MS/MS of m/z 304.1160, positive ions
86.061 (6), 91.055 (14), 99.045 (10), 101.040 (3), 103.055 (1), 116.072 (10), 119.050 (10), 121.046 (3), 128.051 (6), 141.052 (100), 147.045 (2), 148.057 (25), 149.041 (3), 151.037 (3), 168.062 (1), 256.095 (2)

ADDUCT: [M+H]+
CANDIDATE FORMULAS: C14H16F3NO3 (+1.6 ppm), C11H17F4NO4 (-2.1 ppm), C17H15F2NO2 (+5.4 ppm), C9H17N7O3S (-8.7 ppm); 43 CHNOPSFCl formulas within 10 ppm
FORMULA: C14H16F3NO3
FRAGMENTS: 116.072 C5H10NO2+; 99.045 C5H7O2+; 86.061 C4H8NO+
SMILES: C(CO)(NC(=O)C1(C)COC1)c1ccccc1C(F)(F)F
INSTRUMENT: Bruker timsTOF Pro 2
COLLISION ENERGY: 40 eV
CCS: 161.9
